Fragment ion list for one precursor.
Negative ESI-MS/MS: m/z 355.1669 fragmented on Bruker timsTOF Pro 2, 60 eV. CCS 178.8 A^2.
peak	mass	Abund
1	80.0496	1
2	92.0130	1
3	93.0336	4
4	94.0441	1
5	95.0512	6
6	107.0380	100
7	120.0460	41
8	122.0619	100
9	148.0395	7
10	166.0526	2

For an [M-H]- ion, the uncharged species has mass 355.1669 + 1.0073 = 356.1742 Da.
Candidates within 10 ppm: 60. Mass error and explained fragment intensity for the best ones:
C13H24N8O2S -0.3 ppm, 100%
C20H24N2O4 +1.6 ppm, 100%
C17H25FN2O5 -1.6 ppm, 100%
C15H25ClN6O2 +4.0 ppm, 100%
C14H25N6O3P +4.5 ppm, 100%
Parsimony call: C20H24N2O4 (+1.6 ppm, RDBE 10) beats C13H24N8O2S, which covers the fragments equally but needs more heteroatom kinds.
Consistent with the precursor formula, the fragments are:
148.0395 C8H6NO2-, loss of C12H17NO2
122.0619 C7H8NO-, loss of C13H15NO3
120.0460 C7H6NO-, loss of C13H17NO3
107.0380 C6H5NO-, loss of C14H18NO3
93.0336 C6H5O-, loss of C14H18N2O3
Bond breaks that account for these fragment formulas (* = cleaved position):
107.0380 *c1ccc(C)[nH]c1=O
Compound: Cc1cc(C)c(CCNC(=O)COC(=O)c2ccc(C)[nH]c2=O)c(C)c1; Formula: C20H24N2O4
